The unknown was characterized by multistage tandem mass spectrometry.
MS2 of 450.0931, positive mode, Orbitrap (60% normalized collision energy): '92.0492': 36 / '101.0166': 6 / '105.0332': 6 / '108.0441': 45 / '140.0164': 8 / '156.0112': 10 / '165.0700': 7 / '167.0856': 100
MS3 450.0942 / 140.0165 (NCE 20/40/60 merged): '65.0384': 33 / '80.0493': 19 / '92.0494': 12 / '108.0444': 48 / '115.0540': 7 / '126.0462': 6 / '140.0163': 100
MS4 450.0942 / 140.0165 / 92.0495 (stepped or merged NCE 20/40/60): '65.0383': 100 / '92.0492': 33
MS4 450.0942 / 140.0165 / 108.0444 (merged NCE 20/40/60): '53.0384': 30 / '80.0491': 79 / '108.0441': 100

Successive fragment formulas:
C23H20N3O3S2+, minus C17H14N2O2S gives C6H6NOS+, minus OS gives C6H6N+
C23H20N3O3S2+, minus C17H14N2O2S gives C6H6NOS+, minus S gives C6H6NO+
Adduct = [M+H]+
Formula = C23H19N3O3S2
Smiles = O=C(Nc1ccc(S(=O)(=O)Nc2nccs2)cc1)C(c1ccccc1)c1ccccc1
